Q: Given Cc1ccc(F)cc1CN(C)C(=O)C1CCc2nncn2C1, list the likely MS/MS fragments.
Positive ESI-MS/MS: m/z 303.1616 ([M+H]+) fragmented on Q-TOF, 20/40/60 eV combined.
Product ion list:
Intense [30-100%]: 123.0609 [C8H8F+] / 303.1631 [C16H20FN4O+]. Moderate [5-30%]: 77.0392 / 103.0547 [C8H7+] / 122.0718 [C6H8N3+] / 166.1031 [C10H13FN+]. Faint [0-5%]: 97.0451 [C6H6F+].
Ion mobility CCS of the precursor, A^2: 171.9
